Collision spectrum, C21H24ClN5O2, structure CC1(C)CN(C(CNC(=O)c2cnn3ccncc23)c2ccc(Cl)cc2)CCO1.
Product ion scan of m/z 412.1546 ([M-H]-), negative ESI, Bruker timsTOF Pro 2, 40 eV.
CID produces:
118.0408   1000 (C6H4N3-) / 150.0121   82 (C8H5ClN-) / 152.0279   221 (C8H7ClN-) / 152.0337   60 / 173.0477   258 (C8H5N4O-)
Ion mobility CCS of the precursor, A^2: 211.9
